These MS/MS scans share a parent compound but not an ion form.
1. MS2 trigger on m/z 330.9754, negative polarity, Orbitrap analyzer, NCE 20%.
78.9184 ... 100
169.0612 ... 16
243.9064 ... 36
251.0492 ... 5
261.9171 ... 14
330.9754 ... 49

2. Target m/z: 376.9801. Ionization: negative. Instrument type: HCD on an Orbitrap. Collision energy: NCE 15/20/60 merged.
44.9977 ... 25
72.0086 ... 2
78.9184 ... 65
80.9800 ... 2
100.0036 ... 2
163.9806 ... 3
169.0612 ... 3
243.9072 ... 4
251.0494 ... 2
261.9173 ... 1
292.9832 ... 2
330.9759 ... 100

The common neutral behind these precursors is 331.9827 from 330.9754 as [M-H]-, 331.9819 from 376.9801 as [M+HCOO]-.
{"formula": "C11H13BrN2O3S", "fragments": "from the [M-H]- precursor, 251.0492 C11H11N2O3S-; 243.9064 C7H3BrNO2S-; 169.0612 C7H9N2O3-; 78.9184 Br-", "smiles": "O=C(NCC(=O)N1CCOCC1)c1csc(Br)c1"}
